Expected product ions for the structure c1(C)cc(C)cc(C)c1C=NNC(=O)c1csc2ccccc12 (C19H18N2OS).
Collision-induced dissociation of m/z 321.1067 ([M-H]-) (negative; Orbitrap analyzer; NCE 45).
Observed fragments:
strong (>30%): 41.998 [CNO-] 133.011 [C8H5S-] 158.006 [C9H4NS-] 174.001 [C9H4NOS-]
medium (5-30%): 176.016 [C9H6NOS-]
weak (<5%): 144.081 [C10H10N-] 149.006 159.081 201.012 [C10H5N2OS-] 275.089 293.100 321.105 [C19H17N2OS-]
